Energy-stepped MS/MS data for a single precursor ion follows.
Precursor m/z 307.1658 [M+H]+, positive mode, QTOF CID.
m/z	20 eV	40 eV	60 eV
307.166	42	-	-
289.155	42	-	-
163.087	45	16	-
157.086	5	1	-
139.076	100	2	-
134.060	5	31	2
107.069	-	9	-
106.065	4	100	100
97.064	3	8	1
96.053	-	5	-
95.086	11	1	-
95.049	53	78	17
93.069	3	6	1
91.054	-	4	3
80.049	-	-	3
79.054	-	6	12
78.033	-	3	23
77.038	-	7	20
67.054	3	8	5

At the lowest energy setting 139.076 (C8H11O2+) is the base peak; at the highest, 106.065 (C7H8N+) is.
{"fragments": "289.155 C16H21N2O3+; 163.087 C9H11N2O+; 139.076 C8H11O2+; 134.060 C8H8NO+; 106.065 C7H8N+; 95.086 C7H11+; 95.049 C6H7O+; 79.054 C6H7+", "formula": "C16H22N2O4", "smiles": "CCc1cccnc1C(=O)NCC(C(=O)O)C1CCOCC1", "name": "3-[(3-ethylpyridin-2-yl)formamido]-2-(oxan-4-yl)propanoic acid"}
